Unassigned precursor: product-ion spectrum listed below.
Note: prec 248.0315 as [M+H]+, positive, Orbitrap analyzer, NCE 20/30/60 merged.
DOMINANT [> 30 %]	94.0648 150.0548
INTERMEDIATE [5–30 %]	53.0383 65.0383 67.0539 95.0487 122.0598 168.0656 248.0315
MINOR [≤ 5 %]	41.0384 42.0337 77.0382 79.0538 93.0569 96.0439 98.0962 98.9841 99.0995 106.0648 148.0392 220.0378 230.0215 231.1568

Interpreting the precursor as [M+H]+ gives M = 248.0315 - 1.0073, i.e. 247.0242 Da.
Taking C8H10NO6P from the 13 candidates at 5 ppm (-1.4 ppm error, RDBE 5).
The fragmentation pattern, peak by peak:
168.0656 C8H10NO3+, loss of metaphosphoric acid (HO3P)
150.0548 C8H8NO2+, loss of phosphoric acid (H3O4P)
122.0598 C7H8NO+, loss of CH3O5P
106.0648 C7H8N+, loss of CH3O6P
94.0648 C6H8N+, loss of C2H3O6P
Rough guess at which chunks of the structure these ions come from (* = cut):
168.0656 *OCc1cnc(C)c(O)c1C=O
150.0548 *Cc1cnc(C)c(O)c1C=O
122.0598 *Cc1cnc(C)c(O)c1*
Structure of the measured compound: pyridoxal phosphate, C8H10NO6P, Cc1ncc(COP(=O)(O)O)c(C=O)c1O.
Which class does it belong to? Pyridine carboxaldehydes
